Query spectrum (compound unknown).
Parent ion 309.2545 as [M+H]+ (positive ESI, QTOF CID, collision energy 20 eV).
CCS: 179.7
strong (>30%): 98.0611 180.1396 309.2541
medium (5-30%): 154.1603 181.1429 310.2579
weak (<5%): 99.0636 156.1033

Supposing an [M+H]+ ion, M works out to 309.2545 - 1.0073 = 308.2472 Da.
10 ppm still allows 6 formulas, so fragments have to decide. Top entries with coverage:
C11H32N8S +0.5 ppm, 12%
C18H32N2O2 +2.7 ppm, 84%
C11H29FN8O +7.7 ppm, 10%
C13H30F2N6 -9.0 ppm, 10%
m/z 98.0611 is explained by C18H32N2O2 as C5H8NO+; no subformula of C11H32N8S matches it.
The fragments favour C18H32N2O2 (+2.7 ppm; RDBE 4).
Which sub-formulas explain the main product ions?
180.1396 C11H18NO+, loss of C7H15NO
156.1033 C8H14NO2+, loss of C10H19N
154.1603 C10H20N+, loss of C8H13NO2
98.0611 C5H8NO+, loss of C13H25NO
Fragment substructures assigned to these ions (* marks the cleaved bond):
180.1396 *C(=O)N1CCCC1CC1CCCC1
156.1033 *C(=O)NCCC1CCCOC1
154.1603 *N1CCCC1CC1CCCC1
98.0611 *C(=O)N1CCCC1*
The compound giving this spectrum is 2-(cyclopentylmethyl)-N-[2-(oxan-3-yl)ethyl]pyrrolidine-1-carboxamide, C18H32N2O2, SMILES O=C(NCCC1CCCOC1)N1CCCC1CC1CCCC1.
Caveat: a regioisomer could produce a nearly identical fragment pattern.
